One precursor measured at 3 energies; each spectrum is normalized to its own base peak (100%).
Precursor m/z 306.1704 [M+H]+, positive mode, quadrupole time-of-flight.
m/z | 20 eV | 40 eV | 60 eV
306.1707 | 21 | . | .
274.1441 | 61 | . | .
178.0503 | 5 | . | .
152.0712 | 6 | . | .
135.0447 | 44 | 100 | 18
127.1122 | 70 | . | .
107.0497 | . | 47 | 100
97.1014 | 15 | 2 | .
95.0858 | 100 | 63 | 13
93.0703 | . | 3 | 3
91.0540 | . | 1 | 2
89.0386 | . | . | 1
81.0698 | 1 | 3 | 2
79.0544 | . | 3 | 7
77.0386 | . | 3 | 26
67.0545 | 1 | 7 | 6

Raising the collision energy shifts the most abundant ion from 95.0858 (C7H11+) to 107.0497 (C7H7O+).
Q: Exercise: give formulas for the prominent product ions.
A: 274.1441 C16H20NO3+, 135.0447 C8H7O2+, 127.1122 C8H15O+, 107.0497 C7H7O+, 97.1014 C7H13+, 95.0858 C7H11+, 77.0386 C6H5+
Q: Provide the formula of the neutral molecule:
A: C17H23NO4
Q: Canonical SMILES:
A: O(C)C(C(=O)NCc1ccc(C(=O)O)cc1)C1CCCCC1
